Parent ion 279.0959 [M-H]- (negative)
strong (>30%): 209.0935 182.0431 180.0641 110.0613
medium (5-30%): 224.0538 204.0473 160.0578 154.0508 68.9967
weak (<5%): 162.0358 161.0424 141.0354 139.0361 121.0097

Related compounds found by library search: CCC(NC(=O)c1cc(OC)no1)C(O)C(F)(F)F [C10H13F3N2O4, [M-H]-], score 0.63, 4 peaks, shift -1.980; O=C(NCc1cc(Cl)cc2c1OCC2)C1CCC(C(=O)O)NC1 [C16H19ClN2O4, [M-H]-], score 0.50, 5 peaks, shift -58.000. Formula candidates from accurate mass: C9H17F5N2S (-0.3 ppm), C11H15F3N2O3 (-1.1 ppm), C14H17FN2OS (-4.9 ppm), C10H21N2O3PS (+7.6 ppm); 29 CHNOPSFCl formulas within 10 ppm. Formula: C11H15F3N2O3. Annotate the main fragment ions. 209.0935 C10H13N2O3-, 182.0431 C6H7F3NO2-, 68.9967 CF3-. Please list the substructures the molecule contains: amide, alcohol, trifluoromethyl. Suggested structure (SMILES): CCc1nocc1C(=O)NC(C)(C)C(O)C(F)(F)F. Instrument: Bruker timsTOF Pro 2. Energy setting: 20 eV. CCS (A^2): 153.7.
